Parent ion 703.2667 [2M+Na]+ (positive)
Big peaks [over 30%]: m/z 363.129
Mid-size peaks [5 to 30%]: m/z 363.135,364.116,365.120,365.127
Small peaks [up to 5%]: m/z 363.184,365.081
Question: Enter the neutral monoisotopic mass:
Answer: 340.1392
Question: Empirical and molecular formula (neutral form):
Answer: C15H24N4OS2
Question: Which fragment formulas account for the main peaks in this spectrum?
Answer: 363.129 C15H24N4NaOS2+
Question: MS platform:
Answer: Bruker timsTOF Pro 2
Question: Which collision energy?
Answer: 20 eV
Question: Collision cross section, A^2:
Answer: 257.3
